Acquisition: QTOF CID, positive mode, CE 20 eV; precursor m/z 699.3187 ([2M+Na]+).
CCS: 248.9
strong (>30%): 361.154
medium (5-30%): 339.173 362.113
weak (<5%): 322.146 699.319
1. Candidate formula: C17H23FN2O4
